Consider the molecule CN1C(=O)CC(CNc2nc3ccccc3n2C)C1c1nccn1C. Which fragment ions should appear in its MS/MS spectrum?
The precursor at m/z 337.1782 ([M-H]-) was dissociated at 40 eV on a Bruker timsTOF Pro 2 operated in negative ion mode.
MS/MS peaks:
**up to 5%** 106.053 / 144.056 / 145.064 / 156.058 / 161.058 / 162.065 / 197.058
**5 to 30%** 121.076 / 212.085 / 337.179
**over 30%** 131.050 / 146.072
Ion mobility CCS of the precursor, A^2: 192.1
